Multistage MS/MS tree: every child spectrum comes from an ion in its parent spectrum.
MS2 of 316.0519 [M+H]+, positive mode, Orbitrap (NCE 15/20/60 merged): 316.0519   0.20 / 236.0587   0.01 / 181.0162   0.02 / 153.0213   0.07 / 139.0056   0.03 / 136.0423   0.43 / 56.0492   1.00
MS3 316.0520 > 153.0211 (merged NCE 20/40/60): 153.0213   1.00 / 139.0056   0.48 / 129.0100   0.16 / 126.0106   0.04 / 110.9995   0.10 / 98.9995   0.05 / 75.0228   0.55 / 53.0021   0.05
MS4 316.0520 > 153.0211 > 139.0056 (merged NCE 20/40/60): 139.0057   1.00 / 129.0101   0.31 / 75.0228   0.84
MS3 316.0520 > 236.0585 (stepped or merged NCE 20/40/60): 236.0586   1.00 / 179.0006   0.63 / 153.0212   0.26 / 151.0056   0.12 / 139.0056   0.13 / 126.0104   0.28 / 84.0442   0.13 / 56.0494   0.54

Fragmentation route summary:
C12H15ClN3O3S+ -(C5H9NO3S)-> C7H6ClN2+ -(CH2)-> C6H4ClN2+
C12H15ClN3O3S+ -(CH4O2S)-> C11H11ClN3O+
Formula: C12H14ClN3O3S
Smiles: CS(=O)(=O)CCC(N)c1nc(-c2ccc(Cl)cc2)no1
